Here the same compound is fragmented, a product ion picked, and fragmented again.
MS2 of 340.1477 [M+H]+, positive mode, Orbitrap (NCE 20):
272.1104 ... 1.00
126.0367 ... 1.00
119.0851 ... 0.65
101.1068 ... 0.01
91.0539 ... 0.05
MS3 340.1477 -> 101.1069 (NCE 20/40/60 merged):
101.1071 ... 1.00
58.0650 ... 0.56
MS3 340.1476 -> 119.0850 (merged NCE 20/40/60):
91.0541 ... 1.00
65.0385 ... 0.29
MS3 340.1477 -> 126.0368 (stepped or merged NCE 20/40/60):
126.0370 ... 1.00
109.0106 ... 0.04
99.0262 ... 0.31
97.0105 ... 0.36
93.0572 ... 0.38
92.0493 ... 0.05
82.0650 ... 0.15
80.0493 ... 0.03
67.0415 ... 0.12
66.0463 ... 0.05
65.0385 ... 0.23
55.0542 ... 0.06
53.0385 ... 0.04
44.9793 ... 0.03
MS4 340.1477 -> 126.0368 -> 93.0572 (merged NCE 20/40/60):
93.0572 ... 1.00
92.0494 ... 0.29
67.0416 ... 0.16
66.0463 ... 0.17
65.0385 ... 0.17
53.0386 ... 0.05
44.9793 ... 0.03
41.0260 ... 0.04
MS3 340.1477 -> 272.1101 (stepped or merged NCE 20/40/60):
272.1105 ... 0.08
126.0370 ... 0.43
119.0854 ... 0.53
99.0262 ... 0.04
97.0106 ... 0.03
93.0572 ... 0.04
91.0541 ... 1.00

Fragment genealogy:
C19H22N3OS+ -(C10H11N3OS)-> C9H11+
C19H22N3OS+ -(C13H14N2O)-> C6H8NS+ -(HS)-> C6H7N+
C19H22N3OS+ -(C3H4N2)-> C16H18NOS+
1. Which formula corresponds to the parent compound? C19H21N3OS
2. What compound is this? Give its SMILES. O=C(NCC(c1ccsc1)n1cccn1)C(CC)c1ccccc1
